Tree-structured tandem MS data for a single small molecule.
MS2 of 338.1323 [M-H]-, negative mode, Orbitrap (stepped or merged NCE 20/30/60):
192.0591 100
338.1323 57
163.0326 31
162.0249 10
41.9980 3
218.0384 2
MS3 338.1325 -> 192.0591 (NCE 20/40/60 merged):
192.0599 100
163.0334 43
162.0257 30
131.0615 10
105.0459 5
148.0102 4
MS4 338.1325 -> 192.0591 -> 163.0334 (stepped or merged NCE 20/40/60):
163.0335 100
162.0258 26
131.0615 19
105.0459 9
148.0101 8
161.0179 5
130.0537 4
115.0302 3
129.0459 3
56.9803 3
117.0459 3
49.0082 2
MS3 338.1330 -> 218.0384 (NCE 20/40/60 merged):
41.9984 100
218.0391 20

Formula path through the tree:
C19H20N3OS- -(C10H10O)-> C9H10N3S- -(CH3N)-> C8H7N2S-
C19H20N3OS- -(C9H12)-> C10H8N3OS-
{"formula": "C19H21N3OS", "smiles": "CCC(C(=O)NCCc1ncc(-c2cccs2)[nH]1)c1ccccc1"}
